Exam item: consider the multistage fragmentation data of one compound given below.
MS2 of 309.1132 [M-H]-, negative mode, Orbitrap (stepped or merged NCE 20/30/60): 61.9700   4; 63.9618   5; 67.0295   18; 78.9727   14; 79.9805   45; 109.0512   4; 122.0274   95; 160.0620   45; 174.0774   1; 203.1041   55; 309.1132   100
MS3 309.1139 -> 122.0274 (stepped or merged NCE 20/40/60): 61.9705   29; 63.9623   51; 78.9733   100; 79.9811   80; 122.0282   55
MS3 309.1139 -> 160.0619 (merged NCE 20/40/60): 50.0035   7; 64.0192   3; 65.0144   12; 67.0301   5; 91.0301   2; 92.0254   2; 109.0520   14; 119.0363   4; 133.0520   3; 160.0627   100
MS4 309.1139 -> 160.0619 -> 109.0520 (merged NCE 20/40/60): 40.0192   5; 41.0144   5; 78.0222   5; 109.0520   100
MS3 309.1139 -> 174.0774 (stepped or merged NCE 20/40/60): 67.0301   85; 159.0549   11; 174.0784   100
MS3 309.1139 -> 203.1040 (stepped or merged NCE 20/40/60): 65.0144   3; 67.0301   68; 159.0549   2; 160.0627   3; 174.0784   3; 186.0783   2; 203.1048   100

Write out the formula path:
C12H17N6O2S- -(C9H9N5)-> C3H8NO2S-
C12H17N6O2S- -(C5H11NO2S)-> C7H6N5- -(C3HN)-> C4H5N4-
C12H17N6O2S- -(C4H9NO2S)-> C8H8N5-
C12H17N6O2S- -(C3H6O2S)-> C9H11N6-
What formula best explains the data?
C12H18N6O2S
Output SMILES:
c1ccnn1-c1ccc(NCCNS(=O)(=O)CCC)nn1
State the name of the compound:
N-(2-((6-(1H-pyrazol-1-yl)pyridazin-3-yl)amino)ethyl)propane-1-sulfonamide
